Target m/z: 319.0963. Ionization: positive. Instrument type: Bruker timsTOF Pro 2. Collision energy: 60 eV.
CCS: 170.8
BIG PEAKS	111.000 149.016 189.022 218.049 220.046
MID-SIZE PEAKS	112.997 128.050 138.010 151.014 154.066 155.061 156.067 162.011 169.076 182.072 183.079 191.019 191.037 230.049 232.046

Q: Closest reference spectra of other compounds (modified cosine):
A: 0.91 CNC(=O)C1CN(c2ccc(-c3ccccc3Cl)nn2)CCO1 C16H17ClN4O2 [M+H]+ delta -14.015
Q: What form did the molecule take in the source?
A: [M+H]+
Q: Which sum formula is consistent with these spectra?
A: C15H15ClN4O2
Q: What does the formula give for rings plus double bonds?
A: 10
Q: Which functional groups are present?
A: amide, benzene ring, morpholine, aryl chloride
Q: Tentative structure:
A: c1cc(-c2ccccc2Cl)nnc1N1CCOC(C(N)=O)C1
